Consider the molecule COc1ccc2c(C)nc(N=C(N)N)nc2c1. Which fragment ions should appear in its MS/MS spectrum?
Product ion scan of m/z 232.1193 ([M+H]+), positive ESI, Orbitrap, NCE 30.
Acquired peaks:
190.098 22
191.082 3
215.093 100
232.120 6
